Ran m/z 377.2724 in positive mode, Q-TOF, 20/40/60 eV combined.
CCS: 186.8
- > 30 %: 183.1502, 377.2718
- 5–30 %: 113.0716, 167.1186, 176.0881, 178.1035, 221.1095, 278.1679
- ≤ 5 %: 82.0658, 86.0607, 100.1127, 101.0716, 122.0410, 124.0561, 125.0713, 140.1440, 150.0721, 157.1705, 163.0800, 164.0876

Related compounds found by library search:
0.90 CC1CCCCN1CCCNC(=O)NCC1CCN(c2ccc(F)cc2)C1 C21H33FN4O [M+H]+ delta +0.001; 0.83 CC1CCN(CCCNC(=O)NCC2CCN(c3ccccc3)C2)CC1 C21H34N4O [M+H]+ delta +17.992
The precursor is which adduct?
[M+H]+
Molecular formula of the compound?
C21H33FN4O
Annotated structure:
CC1CCCCN1C(C)CNC(=O)NCC1CCN(c2ccc(F)cc2)C1
